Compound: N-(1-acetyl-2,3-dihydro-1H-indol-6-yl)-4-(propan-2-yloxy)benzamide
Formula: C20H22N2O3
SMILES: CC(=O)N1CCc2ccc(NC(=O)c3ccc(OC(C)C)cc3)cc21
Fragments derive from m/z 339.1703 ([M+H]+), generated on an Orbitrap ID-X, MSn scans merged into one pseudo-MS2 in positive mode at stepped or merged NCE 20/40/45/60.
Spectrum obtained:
strong (>30%): 121.028 [C7H5O2+] 339.170 [C20H23N2O3+] 65.038 [C5H5+]
medium (5-30%): 135.091 [C8H11N2+] 177.102 [C10H13N2O+] 297.124 [C17H17N2O3+] 163.075 [C10H11O2+] 203.082 [C11H11N2O2+] 111.044
weak (<5%): 118.065 [C8H8N+] 133.076 [C8H9N2+] 255.113 [C15H15N2O2+] 136.075 [C8H10NO+] 279.113 [C17H15N2O2+] 161.071 [C9H9N2O+] 175.087 [C10H11N2O+]
